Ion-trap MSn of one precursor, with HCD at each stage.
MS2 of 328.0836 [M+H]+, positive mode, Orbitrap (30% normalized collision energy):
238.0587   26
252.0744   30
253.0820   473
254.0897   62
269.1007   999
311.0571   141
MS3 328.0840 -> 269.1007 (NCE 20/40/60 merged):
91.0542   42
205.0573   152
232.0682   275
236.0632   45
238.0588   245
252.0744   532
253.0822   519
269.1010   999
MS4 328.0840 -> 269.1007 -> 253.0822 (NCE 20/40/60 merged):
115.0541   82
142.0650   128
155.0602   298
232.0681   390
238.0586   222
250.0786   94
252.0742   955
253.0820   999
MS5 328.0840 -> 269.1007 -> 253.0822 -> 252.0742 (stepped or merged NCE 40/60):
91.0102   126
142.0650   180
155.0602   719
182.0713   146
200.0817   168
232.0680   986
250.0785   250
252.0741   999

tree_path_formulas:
C13H13F3N5S+ -(CHNS)-> C12H12F3N4+ -(H2N)-> C12H10F3N3+ -(H)-> C12H9F3N3+
What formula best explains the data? C13H12F3N5S
Tentative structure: Cc1cccc(-c2cc(C(F)(F)F)nc(NNC(N)=S)n2)c1
Proposed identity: 2-Thiosemicarbazido-6-(m-tolyl)-4-(trifluoromethyl)pyrimidine
